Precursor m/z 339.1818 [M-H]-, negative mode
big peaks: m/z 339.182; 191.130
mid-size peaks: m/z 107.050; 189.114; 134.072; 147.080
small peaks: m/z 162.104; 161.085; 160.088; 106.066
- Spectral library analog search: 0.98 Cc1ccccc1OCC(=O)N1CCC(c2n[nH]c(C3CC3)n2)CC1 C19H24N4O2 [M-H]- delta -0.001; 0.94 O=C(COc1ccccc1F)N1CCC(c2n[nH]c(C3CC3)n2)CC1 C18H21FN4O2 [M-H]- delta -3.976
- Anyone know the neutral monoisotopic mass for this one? 340.1899
- Elemental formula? C19H24N4O2
- Peak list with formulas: 191.130 C10H15N4-, 189.114 C10H13N4-, 107.050 C7H7O-
- Predicted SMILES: n1c(C2CCN(C(=O)COc3cccc(C)c3)CC2)n[nH]c1C1CC1
- Instrument: Bruker timsTOF Pro 2
- CE: stepped 20/40/60 eV
- CCS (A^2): 193.8
